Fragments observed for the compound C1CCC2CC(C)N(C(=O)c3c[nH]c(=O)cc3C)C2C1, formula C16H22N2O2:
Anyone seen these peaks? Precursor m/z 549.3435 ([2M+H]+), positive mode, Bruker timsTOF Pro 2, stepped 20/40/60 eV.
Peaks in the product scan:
strong (>30%): 275.1760 [C16H23N2O2+]
medium (5-30%): 136.0384 [C7H6NO2+]
weak (<5%): 199.1233 [C13H15N2+] 153.0656 [C7H9N2O2+]
Ion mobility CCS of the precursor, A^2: 237.1
